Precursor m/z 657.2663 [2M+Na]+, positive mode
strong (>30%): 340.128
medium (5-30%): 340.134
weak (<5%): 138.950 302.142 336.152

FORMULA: C16H19N3O4
FRAGMENTS: 340.128 C16H19N3NaO4+
INSTRUMENT: Bruker timsTOF Pro 2
COLLISION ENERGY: stepped 20/40/60 eV
CCS: 260.6
